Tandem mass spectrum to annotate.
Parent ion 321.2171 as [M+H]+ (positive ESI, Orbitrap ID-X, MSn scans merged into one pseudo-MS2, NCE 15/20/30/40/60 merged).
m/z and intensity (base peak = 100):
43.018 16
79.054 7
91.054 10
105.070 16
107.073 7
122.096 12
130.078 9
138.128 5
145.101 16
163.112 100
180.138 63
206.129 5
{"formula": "C18H28N2O3", "smiles": "Cc1cc2c(o1)CC(C)(C)CC2NC(=O)NC1CCC(O)CC1"}
